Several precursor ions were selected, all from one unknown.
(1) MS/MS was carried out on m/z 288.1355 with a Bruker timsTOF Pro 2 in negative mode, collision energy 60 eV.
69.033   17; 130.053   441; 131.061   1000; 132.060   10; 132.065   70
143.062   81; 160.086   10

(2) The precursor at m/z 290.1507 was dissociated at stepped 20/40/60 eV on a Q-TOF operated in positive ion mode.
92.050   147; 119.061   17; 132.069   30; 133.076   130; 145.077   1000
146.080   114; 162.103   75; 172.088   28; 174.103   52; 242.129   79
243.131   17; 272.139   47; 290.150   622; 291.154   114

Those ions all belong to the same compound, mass 289.1428 from 288.1355 as [M-H]-, 289.1434 from 290.1507 as [M+H]+.
1. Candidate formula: C15H19N3O3
2. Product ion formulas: from the [M-H]- precursor, 143.062 C9H7N2-, 131.061 C8H7N2-, 130.053 C8H6N2-
3. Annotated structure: C(CNC(=O)C1(O)CCOCC1)c1nc2ccccc2[nH]1
